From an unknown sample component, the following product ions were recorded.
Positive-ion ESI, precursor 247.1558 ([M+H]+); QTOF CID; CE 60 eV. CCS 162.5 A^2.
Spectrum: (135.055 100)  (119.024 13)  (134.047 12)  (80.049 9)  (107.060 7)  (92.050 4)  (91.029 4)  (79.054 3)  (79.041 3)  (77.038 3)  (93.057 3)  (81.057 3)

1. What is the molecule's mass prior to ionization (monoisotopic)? 246.1481
2. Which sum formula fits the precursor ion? C13H19N4O+
3. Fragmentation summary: 135.055 C7H7N2O+, 134.047 C7H6N2O+, 119.024 C6H3N2O+, 107.060 C6H7N2+, 80.049 C5H6N+
4. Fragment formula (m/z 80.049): C5H6N+
5. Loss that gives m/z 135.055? C6H12N2
6. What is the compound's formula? C13H18N4O
7. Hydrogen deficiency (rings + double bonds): 7
8. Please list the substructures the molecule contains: secondary amine; urea; pyridine; piperidine; piperazine
9. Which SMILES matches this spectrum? Cc1cc(NC(=O)N2CC3CCC2CN3)ccn1
